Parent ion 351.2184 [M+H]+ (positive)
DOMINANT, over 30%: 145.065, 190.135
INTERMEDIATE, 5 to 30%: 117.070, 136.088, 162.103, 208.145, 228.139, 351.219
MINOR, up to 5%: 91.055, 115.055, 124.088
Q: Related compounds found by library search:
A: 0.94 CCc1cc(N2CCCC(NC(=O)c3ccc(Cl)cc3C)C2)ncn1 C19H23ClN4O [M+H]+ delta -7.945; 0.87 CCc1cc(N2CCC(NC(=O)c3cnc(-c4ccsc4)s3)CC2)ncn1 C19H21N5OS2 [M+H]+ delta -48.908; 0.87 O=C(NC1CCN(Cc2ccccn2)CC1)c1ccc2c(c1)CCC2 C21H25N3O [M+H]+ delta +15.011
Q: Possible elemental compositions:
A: C18H35FOS2 (-0.6 ppm), C21H26N4O (+1.3 ppm), C19H31N2O2P (-3.4 ppm), C16H32FN2O3P (-6.7 ppm), C17H32ClFN2O2 (-7.2 ppm); 28 CHNOPSFCl formulas within 10 ppm
Q: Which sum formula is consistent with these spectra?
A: C21H26N4O
Q: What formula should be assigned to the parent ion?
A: C21H27N4O+
Q: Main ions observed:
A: 228.139 C15H18NO+, 190.135 C11H16N3+, 145.065 C10H9O+
Q: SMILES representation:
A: C1Cc2cccc(C(=O)NC3CCCN(c4cc(CC)ncn4)C3)c2C1
Q: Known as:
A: N-[1-(6-ethylpyrimidin-4-yl)piperidin-3-yl]-2,3-dihydro-1H-indene-4-carboxamide
Q: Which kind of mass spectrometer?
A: Bruker timsTOF Pro 2
Q: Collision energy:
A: 40 eV
Q: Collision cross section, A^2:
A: 185.6
